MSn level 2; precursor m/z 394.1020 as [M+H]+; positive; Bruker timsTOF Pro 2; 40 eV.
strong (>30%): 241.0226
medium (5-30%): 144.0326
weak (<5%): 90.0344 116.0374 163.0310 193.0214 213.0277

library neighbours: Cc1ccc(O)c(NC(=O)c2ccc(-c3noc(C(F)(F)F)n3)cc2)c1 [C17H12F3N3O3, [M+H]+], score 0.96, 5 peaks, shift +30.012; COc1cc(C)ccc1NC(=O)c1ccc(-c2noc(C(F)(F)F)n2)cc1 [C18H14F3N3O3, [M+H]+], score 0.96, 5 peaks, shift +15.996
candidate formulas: C18H14F3N3O4 (+2.8 ppm), C12H23Cl2F2N5OS (-5.4 ppm), C24H12FN3O2 (+8.6 ppm); 164 CHNOPSFCl formulas within 10 ppm
formula: C18H14F3N3O4
precursor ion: C18H15F3N3O4+
fragments: 241.0226 C10H4F3N2O2+; 213.0277 C9H4F3N2O+
groups: amide; methoxy; benzene ring; trifluoromethyl
name: N-(2,5-dimethoxyphenyl)-4-[5-(trifluoromethyl)-1,2,4-oxadiazol-3-yl]benzamide
smiles: COc1ccc(OC)c(NC(=O)c2ccc(-c3noc(C(F)(F)F)n3)cc2)c1
